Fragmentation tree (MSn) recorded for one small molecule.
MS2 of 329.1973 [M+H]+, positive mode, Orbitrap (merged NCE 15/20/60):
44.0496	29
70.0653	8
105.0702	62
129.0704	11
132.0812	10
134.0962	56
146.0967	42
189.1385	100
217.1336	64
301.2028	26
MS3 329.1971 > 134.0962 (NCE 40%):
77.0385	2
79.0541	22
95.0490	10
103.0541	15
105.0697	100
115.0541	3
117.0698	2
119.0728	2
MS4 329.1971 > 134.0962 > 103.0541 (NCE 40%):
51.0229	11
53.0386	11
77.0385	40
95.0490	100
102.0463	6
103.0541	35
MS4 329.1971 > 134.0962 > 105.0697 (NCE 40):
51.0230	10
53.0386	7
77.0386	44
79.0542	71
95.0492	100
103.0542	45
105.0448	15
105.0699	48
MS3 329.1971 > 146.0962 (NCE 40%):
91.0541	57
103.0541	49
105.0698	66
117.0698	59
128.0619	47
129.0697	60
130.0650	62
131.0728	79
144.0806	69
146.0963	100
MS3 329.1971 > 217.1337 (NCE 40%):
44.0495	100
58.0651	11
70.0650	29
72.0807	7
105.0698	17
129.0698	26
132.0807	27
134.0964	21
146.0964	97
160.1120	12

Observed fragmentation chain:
C18H25N4O2+ -(C9H13N3O2)-> C9H12N+ -(CH5N)-> C8H7+
C18H25N4O2+ -(C9H13N3O2)-> C9H12N+ -(CH3N)-> C8H9+
C18H25N4O2+ -(C8H13N3O2)-> C10H12N+
C18H25N4O2+ -(C5H8N2O)-> C13H17N2O+
formula: C18H24N4O2
smiles: CC(C)c1noc(CN2CCCNC(=O)C2Cc2ccccc2)n1
